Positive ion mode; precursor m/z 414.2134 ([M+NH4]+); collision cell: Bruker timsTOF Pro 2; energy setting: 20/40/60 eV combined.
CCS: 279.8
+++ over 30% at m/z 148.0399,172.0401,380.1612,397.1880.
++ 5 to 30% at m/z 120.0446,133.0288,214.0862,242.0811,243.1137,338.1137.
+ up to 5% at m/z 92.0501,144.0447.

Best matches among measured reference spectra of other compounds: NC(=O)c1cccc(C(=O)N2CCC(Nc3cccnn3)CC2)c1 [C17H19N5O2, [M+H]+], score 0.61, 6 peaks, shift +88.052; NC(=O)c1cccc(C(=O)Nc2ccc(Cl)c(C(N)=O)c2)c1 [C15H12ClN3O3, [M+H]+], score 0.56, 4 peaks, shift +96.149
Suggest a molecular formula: C21H24N4O4
Give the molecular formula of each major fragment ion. 397.1880 C21H25N4O4+, 380.1612 C21H22N3O4+, 338.1137 C18H16N3O4+, 243.1137 C14H15N2O2+, 172.0401 C10H6NO2+, 148.0399 C8H6NO2+, 133.0288 C8H5O2+, 120.0446 C7H6NO+
Proposed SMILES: C1C2CN(C(=O)c3cc(C(C)C)no3)CC2CN1C(=O)c1cccc(C(N)=O)c1
